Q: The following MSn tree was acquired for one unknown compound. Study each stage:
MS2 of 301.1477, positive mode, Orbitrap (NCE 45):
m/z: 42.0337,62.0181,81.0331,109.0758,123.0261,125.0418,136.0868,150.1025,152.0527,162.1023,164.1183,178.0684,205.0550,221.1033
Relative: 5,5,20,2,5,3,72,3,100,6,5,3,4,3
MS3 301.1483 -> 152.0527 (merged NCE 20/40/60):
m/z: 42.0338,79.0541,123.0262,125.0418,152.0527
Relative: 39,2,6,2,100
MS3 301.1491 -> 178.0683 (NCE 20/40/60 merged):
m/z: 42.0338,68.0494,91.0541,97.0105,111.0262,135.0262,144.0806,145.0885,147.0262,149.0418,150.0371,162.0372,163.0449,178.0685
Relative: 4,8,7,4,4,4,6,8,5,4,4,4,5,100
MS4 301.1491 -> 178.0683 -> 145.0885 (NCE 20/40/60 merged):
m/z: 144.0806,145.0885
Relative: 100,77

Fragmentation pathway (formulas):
C16H21N4S+ -(C8H11N3)-> C8H10NS+
C16H21N4S+ -(C6H9N3)-> C10H12NS+ -(HS)-> C10H11N+
Identify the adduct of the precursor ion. [M+H]+. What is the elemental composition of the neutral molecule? C16H20N4S. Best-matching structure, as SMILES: c1(C)ncnc(N2CC(N3CCc4sccc4C3)C2)c1C.
